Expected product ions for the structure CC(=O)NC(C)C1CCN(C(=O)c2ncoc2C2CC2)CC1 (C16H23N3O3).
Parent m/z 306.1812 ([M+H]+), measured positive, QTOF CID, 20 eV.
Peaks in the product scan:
M/Z          Height
=========================
306.1815     100
247.1449     28
264.1709     20
136.0402     18
112.1131     16
165.0667     14
197.1292     11
221.1292     3
179.0827     2
